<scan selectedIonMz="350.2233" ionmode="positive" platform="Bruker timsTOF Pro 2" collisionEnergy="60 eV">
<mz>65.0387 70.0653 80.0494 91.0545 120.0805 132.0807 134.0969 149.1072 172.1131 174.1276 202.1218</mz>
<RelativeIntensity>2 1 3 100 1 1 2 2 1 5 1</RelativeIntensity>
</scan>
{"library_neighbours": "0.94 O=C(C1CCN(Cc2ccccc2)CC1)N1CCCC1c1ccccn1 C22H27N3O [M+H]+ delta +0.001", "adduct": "[M+H]+", "formula": "C22H27N3O", "smiles": "O=C(C1CCCN(Cc2ccccc2)C1)N1CCCC1c1ccccn1"}
